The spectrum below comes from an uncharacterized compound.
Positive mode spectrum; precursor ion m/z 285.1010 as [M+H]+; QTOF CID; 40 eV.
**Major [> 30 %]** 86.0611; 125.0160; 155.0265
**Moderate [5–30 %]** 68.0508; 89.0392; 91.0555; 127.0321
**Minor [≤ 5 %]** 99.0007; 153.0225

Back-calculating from [M+H]+, 285.1010 - 1.0073 yields a neutral mass of 284.0937 Da.
Formula: C13H17ClN2O3, +3.4 ppm, RDBE 6 (one of 31 candidates at 10 ppm).
Main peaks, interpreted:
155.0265 C8H8ClO+, loss of C5H10N2O2
127.0321 C7H8Cl+, loss of C6H10N2O3
125.0160 C7H6Cl+, loss of C6H12N2O3; chlorobenzyl
91.0555 C7H7+, loss of C6H11ClN2O3; benzyl/tropylium
89.0392 C7H5+, loss of C6H13ClN2O3
86.0611 C4H8NO+, loss of C9H10ClNO2
68.0508 C4H6N+, loss of C9H12ClNO3
For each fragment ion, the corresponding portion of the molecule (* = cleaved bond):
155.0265 *Cc1cc(Cl)ccc1OC
127.0321 *Cc1cc(Cl)ccc1*
125.0160 *Cc1cc(Cl)ccc1*
86.0611 *C1CC(O)CN1
These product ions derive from O=C(NCc1cc(Cl)ccc1OC)C1CC(O)CN1, molecular formula C13H17ClN2O3.
